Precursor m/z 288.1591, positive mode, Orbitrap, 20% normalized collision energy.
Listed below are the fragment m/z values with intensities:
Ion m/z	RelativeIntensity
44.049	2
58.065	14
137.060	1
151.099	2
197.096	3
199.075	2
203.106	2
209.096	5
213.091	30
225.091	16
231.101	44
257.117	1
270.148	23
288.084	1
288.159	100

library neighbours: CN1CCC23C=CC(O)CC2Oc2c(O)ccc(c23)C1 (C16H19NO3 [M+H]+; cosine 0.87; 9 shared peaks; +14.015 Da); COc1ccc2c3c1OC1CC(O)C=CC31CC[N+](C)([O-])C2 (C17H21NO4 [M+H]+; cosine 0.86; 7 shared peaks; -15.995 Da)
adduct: [M+H]+
neutral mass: 287.1521
formula: C17H21NO3
class: Alkaloids and derivatives > Amaryllidaceae alkaloids > Galanthamine-type amaryllidaceae alkaloids
np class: Alkaloids > Tyrosine alkaloids
name: galanthamine
smiles: C1C(O)C=CC23CCN(C)Cc4ccc(OC)c(c42)OC13
